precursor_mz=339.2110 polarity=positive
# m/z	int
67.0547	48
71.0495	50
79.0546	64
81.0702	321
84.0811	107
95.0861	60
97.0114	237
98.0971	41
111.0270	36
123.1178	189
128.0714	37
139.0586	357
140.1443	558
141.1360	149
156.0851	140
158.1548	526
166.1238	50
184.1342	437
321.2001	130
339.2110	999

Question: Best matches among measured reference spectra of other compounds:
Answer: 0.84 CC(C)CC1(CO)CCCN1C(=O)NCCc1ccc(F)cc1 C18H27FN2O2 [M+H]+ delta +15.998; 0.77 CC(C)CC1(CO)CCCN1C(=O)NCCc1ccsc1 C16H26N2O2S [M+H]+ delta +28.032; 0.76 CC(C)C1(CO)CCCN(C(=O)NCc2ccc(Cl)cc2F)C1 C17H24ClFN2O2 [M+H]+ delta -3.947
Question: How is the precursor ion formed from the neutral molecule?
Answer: [M+H]+
Question: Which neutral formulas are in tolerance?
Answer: C13H25F3N6O (-1.4 ppm), C18H30N2O2S (+2.7 ppm), C10H26N8O5 (+3.3 ppm), C20H28F2O2 (-6.0 ppm); 30 CHNOPSFCl formulas within 10 ppm
Question: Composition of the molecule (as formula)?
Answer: C18H30N2O2S
Question: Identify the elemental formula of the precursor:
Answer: C18H31N2O2S+
Question: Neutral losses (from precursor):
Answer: H2O (water) to 321.2001
Question: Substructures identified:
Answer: alcohol; urea; pyrrolidine; thiophene
Question: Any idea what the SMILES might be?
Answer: c1(C(C)(C)CNC(=O)N2CCCC2(CO)CC(C)C)cccs1
Question: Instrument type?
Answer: Bruker timsTOF Pro 2
Question: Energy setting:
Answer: 20/40/60 eV combined
Question: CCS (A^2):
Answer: 181.1
